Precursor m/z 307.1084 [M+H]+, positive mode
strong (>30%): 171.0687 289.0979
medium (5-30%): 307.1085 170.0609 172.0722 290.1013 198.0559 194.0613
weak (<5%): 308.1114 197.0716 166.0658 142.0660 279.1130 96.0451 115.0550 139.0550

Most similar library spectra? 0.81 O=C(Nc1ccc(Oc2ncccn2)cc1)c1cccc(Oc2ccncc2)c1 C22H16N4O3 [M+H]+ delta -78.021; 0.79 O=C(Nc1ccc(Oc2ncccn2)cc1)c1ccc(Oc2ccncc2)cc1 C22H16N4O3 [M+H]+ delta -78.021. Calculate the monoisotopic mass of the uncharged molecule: 306.1004. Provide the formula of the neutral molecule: C18H14N2O3. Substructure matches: amide; phenol; benzene ring; pyridine. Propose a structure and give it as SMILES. c1cc(Oc2ccncc2)cc(C(=O)Nc2ccccc2O)c1. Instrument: Bruker timsTOF Pro 2. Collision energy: 40 eV. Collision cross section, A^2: 180.8.
